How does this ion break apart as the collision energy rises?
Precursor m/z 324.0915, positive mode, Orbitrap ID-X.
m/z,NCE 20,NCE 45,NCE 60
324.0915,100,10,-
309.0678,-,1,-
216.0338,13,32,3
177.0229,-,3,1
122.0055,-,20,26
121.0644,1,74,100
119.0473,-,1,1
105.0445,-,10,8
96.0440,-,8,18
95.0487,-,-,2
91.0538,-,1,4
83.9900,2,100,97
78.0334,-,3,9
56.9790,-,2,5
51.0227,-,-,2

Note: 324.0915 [C16H14N5OS+] is the top peak at low CE, replaced by 121.0644 [C8H9O+] once the energy is high.
Ion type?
[M+H]+
Write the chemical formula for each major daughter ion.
216.0338 C9H6N5S+, 121.0644 C8H9O+
Neutral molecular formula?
C16H13N5OS
Proposed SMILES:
COc1ccc(Cc2nnc3sc(-c4ccccn4)nn23)cc1
Common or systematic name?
3-(4-methoxybenzyl)-6-(pyridin-2-yl)[1,2,4]triazolo[3,4-b][1,3,4]thiadiazole
